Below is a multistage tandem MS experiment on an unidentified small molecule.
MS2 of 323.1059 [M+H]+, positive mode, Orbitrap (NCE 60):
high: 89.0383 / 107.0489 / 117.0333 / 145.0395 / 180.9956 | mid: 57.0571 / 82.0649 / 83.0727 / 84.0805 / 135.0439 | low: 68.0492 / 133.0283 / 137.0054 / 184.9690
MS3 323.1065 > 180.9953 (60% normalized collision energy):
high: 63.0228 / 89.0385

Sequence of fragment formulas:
C15H19N2O4S+ -(C7H14N2O)-> C8H5O3S+
1. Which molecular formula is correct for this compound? C15H18N2O4S
2. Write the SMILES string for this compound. CNC(=O)C1CCCN(S(=O)(=O)c2cccc3ccoc23)C1
